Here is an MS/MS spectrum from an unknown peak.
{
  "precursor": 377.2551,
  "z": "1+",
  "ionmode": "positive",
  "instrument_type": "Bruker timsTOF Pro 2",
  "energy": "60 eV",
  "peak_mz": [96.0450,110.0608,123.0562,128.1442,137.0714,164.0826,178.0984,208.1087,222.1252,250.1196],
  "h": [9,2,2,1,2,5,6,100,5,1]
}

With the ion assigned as [M+H]+, the free molecule has mass 377.2551 - 1.0073 = 376.2478.
10 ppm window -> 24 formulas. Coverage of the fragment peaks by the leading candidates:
C20H32N4O3 +1.0 ppm, 100%
C17H33FN4O4 -2.0 ppm, 99%
C18H37N2O4P -3.4 ppm, 99%
C16H28N10O +8.2 ppm, 95%
Fragment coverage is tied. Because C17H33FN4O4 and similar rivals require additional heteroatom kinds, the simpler C20H32N4O3 is chosen (+1.0 ppm; RDBE 7).
So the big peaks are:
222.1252 C11H16N3O2+, loss of C9H17NO
208.1087 C10H14N3O2+, loss of C10H19NO
178.0984 C9H12N3O+, loss of C11H21NO2
164.0826 C8H10N3O+, loss of C12H23NO2
96.0450 C5H6NO+, loss of C15H27N3O2
The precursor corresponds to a C20H32N4O3 species with structure CCC1CCCN(C(=O)CCc2c(C)nc(N3CCOCC3)[nH]c2=O)CC1.
